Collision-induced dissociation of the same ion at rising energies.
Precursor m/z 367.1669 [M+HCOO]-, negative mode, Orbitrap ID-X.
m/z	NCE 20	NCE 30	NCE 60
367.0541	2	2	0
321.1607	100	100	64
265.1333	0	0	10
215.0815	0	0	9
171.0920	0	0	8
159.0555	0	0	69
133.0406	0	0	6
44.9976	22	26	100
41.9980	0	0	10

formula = C20H22N2O2
smiles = Cc1cc(C)cc(C(=O)Nc2cccc(N3CCCCC3=O)c2)c1
